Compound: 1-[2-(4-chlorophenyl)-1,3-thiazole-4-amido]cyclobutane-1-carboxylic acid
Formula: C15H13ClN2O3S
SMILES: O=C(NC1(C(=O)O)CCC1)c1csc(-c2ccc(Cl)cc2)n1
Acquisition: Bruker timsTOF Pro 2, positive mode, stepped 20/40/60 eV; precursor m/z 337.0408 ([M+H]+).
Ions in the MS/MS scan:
strong (>30%): 221.9785 [C10H5ClNOS+] 291.0364 [C14H12ClN2OS+]
medium (5-30%): 150.0111 193.9834 [C9H5ClNS+] 239.9890
weak (<5%): 159.0146 [C9H5NS+] 337.0418 [C15H14ClN2O3S+]
Collision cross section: 179.7
